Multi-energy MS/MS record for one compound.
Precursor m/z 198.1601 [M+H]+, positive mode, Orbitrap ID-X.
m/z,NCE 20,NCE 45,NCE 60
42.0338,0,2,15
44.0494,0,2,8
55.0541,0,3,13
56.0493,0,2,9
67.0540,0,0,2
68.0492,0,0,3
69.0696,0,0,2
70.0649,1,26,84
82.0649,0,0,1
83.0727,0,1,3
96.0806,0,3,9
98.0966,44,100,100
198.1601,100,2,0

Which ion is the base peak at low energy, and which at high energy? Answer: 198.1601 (C10H20N3O+) and 98.0966 (C6H12N+), respectively.
{"fragments": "98.0966 C6H12N+; 70.0649 C4H8N+; 55.0541 C4H7+; 42.0338 C2H4N+", "formula": "C10H19N3O", "smiles": "CN1CCCC(N2CCNCC2=O)C1"}
